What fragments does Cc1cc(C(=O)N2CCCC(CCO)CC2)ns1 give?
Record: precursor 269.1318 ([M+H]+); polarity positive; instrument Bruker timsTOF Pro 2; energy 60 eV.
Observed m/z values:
strong (>30%): 126.0012 [C5H4NOS+] 98.0063 [C4H4NS+] 70.9954
medium (5-30%): 69.9750
weak (<5%): 82.9831 [C3HNS+] 79.0543 [C6H7+] 68.9797 [C3HS+]
Collision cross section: 159.9
